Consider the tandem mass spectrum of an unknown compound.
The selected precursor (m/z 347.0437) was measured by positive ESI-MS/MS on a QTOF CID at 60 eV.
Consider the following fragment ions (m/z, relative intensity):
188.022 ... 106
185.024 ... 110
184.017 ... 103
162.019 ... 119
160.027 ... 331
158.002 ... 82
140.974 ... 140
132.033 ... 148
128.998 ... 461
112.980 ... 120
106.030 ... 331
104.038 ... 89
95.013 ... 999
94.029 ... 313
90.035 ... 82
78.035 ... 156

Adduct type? [M+H]+
What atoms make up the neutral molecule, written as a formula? C16H11ClN2O5
2D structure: O=C(Nc1cc2c(cc1Cl)OCCO2)c1cc(-c2ccco2)on1
Any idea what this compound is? N-(7-chloro-2,3-dihydro-1,4-benzodioxin-6-yl)-5-(furan-2-yl)-1,2-oxazole-3-carboxamide
